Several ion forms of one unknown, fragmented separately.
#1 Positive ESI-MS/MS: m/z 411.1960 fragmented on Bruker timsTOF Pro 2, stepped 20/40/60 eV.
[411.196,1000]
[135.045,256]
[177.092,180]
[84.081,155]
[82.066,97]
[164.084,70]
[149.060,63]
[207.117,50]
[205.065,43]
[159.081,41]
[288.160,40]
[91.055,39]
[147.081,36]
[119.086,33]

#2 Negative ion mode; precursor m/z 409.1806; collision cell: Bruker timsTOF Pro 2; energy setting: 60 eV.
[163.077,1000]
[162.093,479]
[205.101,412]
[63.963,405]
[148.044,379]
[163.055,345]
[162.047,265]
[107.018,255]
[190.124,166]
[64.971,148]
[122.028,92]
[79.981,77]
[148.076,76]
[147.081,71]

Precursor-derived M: 410.1887 from 411.1960 as [M+H]+, 410.1879 from 409.1806 as [M-H]-.
FORMULA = C20H30N2O5S
FRAGMENTS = from the [M-H]- precursor, 205.101 C8H17N2O2S-; 163.077 C10H11O2-; 162.093 C10H12NO-; 148.044 C5H10NO2S-; 63.963 O2S-
NAME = N-(1-{2-[(2,2-dimethyl-2,3-dihydro-1-benzofuran-7-yl)oxy]acetyl}piperidin-4-yl)propane-1-sulfonamide
SMILES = CCCS(=O)(=O)NC1CCN(C(=O)COc2cccc3c2OC(C)(C)C3)CC1
